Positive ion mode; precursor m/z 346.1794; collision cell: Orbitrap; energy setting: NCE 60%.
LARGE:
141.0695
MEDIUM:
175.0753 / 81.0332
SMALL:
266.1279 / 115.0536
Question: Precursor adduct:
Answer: [M+H]+
Question: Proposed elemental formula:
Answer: C23H23NO2
Question: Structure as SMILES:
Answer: CN(Cc1cccc2ccccc12)C(=O)c1ccc2c(c1)CC(C)(C)O2
